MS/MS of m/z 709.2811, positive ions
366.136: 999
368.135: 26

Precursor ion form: [2M+Na]+. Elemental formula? C16H25NO5S. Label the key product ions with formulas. 366.136 C16H25NNaO5S+. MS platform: Bruker timsTOF Pro 2. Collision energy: 20 eV. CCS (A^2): 265.3.
